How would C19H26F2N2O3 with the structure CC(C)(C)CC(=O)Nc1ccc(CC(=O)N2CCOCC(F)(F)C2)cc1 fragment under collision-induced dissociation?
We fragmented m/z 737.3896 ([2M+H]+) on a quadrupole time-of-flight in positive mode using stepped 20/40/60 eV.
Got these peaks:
106.0658 42
118.0683 3
138.0741 3
204.1407 27
232.1336 12
369.1989 100
Collision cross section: 275.0
